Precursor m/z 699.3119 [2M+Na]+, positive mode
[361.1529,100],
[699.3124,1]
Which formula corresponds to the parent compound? C20H22N2O3. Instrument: Bruker timsTOF Pro 2. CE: 20 eV. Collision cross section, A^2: 247.2.
